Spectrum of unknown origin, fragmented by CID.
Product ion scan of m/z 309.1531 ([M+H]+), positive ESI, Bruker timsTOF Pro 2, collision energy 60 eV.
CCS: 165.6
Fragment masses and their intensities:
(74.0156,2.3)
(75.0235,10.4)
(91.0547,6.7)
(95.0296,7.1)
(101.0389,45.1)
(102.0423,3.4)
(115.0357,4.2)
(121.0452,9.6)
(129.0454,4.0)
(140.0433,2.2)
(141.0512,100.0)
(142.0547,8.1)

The [M+H]+ assignment implies a neutral mass of 309.1531 - 1.0073 = 308.1458 Da.
Taking C15H18F2N4O from the 27 candidates at 10 ppm (+3.1 ppm error, RDBE 8).
So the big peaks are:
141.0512 C8H7F2+, loss of C7H12N4O
121.0452 C8H6F+, loss of C7H13FN4O
115.0357 C6H5F2+, loss of C9H14N4O
101.0389 C8H5+, loss of C7H14F2N4O
95.0296 C6H4F+, loss of C9H15FN4O
91.0547 C7H7+, loss of C8H12F2N4O; benzyl/tropylium
Explained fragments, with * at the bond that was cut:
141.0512 *Cc1c(F)ccc(C)c1F
115.0357 *c1ccc(F)c(*)c1F
Structure: Cc1ccc(F)c(CN2CCC(O)(Cn3ccnn3)C2)c1F (C15H18F2N4O).
